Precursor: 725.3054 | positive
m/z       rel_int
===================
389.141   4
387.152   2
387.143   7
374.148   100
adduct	[2M+Na]+
neutral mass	351.1583
formula	C20H21N3O3
instrument	Bruker timsTOF Pro 2
collision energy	60 eV
ccs	260.9
